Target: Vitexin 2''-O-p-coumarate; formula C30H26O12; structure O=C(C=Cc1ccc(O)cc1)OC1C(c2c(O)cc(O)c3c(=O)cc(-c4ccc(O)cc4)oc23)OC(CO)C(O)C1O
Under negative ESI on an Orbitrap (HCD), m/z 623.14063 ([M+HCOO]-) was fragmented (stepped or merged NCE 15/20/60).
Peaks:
[119.04992,38] C8H7O-
[283.06122,333] C16H11O5-
[293.04559,1000] C17H9O5-
[311.05621,685] C17H11O6-
[341.06662,43] C18H13O7-
[413.08737,505] C21H17O9-
[431.09776,240] C21H19O10-
[577.13612,103] C30H25O12-
